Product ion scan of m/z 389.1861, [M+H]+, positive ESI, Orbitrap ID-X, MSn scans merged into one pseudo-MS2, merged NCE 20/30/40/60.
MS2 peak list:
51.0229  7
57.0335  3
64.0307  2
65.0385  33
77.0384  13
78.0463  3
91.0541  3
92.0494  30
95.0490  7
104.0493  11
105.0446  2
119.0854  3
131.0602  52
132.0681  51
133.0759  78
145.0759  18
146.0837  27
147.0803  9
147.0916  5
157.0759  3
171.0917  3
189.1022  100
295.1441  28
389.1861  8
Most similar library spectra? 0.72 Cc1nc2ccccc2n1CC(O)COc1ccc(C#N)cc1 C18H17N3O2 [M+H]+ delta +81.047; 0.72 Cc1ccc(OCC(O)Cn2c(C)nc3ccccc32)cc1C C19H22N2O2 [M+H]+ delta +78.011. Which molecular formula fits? C24H24N2O3. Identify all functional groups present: alcohol, benzene ring, imidazole. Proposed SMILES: n1c(COc2ccccc2)n(CC(O)COc2ccc(C)cc2)c2ccccc12.
